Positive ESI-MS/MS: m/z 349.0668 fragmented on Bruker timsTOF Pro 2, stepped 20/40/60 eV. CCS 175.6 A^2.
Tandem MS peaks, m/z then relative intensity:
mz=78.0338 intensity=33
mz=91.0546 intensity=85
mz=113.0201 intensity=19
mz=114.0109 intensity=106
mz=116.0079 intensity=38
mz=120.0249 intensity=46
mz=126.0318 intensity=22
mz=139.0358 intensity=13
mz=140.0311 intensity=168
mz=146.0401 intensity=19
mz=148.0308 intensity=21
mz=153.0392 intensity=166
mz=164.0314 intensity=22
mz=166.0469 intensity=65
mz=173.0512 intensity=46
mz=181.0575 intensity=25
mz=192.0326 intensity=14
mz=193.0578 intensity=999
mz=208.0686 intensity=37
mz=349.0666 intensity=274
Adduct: [M+H]+
Neutral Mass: 348.0589
Precursor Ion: C16H12ClF2N4O+
Formula: C16H11ClF2N4O
Rdbe: 12
Smiles: O=C(NCc1ccn(-c2c(F)cccc2F)n1)c1ccncc1Cl
